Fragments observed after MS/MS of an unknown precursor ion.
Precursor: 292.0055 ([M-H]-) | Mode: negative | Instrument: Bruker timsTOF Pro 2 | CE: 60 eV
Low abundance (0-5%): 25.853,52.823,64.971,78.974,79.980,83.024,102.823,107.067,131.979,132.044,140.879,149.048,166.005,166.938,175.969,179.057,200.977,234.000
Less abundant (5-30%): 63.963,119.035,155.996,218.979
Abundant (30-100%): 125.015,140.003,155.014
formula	C10H12ClNO5S
name	2-(5-chloro-4-methoxy-2-methylbenzenesulfonamido)acetic acid
smiles	COc1cc(C)c(S(=O)(=O)NCC(=O)O)cc1Cl
